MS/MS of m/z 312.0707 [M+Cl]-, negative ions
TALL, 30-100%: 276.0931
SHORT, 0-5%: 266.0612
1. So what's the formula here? C17H12FN3
2. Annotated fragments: 276.0931 C17H11FN3-
3. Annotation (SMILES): N#Cc1c(N)[nH]c2cc(C=Cc3cccc(F)c3)ccc12
4. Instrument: Orbitrap ID-X
5. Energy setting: NCE 15
